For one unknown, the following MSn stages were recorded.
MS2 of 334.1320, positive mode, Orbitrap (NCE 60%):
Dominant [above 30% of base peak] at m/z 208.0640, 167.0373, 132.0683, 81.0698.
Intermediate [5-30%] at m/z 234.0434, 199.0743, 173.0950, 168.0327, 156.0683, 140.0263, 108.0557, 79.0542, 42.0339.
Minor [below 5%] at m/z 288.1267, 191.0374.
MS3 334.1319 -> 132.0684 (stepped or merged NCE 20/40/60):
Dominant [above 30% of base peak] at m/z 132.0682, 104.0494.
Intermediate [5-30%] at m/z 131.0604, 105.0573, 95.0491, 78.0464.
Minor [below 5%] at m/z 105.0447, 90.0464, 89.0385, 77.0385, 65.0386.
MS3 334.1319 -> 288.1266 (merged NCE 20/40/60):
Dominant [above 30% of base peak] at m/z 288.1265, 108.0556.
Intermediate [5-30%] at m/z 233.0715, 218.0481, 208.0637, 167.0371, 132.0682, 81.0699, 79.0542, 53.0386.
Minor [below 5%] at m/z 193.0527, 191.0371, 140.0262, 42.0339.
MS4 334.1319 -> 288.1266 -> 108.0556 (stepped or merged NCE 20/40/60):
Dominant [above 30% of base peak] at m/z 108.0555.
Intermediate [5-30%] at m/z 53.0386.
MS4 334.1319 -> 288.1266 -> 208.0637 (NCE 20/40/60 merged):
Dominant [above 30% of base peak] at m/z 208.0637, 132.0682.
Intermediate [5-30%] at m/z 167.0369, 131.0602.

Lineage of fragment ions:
C17H21ClN3O2+ -(CH2O2)-> C16H19ClN3+ -(C11H13Cl)-> C5H6N3+
C17H21ClN3O2+ -(CH2O2)-> C16H19ClN3+ -(C6H8)-> C10H11ClN3+
Which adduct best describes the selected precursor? [M+H]+. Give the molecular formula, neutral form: C17H20ClN3O2. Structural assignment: Cc1cc(NC(=O)C2CCC(C)(C)O2)n(-c2ccc(Cl)cc2)n1. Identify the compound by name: N-[1-(4-chlorophenyl)-3-methyl-1H-pyrazol-5-yl]-5,5-dimethyloxolane-2-carboxamide.
